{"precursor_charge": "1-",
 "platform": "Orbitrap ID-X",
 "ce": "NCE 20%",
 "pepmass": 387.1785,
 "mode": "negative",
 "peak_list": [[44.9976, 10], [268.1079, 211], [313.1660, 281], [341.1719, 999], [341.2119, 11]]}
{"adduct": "[M+HCOO]-", "neutral_mass": "342.1804", "formula": "C17H22N6O2", "groups": "amide; benzene ring", "smiles": "CN(C)C(=O)c1nnn(-c2ccc(NC(=O)CC3CCCC3)cc2)n1"}
